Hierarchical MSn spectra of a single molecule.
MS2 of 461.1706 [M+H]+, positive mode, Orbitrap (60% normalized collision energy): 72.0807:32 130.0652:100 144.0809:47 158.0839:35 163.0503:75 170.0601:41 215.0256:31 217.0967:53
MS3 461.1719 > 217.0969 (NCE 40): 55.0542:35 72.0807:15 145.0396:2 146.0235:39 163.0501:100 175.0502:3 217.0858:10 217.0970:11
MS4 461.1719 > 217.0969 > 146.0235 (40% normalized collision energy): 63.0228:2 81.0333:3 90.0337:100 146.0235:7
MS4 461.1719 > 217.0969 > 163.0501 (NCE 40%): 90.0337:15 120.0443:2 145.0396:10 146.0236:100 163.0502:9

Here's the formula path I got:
C26H25N2O6+ -(C14H12O4)-> C12H13N2O2+ -(C4H6)-> C8H7N2O2+
formula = C26H24N2O6
smiles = O=C(COc1ccc2c3c(c(=O)oc2c1)CCCC3)NC(Cc1c[nH]c2ccccc12)C(=O)O
